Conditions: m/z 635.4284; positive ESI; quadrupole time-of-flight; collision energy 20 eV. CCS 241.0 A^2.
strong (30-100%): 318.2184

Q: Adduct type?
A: [2M+H]+
Q: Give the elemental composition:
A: C18H27N3O2
Q: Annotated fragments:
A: 318.2184 C18H28N3O2+
Q: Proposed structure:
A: Cc1ccc(CCCCC(=O)N2CCCN(C(N)=O)CC2)cc1
